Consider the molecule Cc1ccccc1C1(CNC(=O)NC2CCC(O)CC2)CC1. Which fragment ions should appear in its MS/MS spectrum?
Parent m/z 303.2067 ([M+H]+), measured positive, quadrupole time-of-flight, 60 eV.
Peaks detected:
idx|mz|Int.
1|79.055|20
2|91.055|60
3|105.071|100
4|115.055|76
5|116.063|32
6|117.071|41
7|129.071|29
8|130.078|35
CCS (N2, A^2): 176.1
